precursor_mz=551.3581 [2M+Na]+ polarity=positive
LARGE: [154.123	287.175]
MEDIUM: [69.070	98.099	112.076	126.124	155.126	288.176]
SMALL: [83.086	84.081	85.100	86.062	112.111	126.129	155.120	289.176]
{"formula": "C15H24N2O2", "fragments": "155.120 C8H15N2O+, 154.123 C9H16NO+, 126.129 C8H16N+, 112.111 C7H14N+, 112.076 C6H10NO+, 85.100 C6H13+, 84.081 C5H10N+, 69.070 C5H9+", "smiles": "C1CC(CC)CCN(C(=O)c2cc(C(C)C)on2)C1", "name": "4-ethyl-1-[5-(propan-2-yl)-1,2-oxazole-3-carbonyl]azepane", "instrument": "Bruker timsTOF Pro 2", "collision_energy": "60 eV", "ccs": "252.3"}
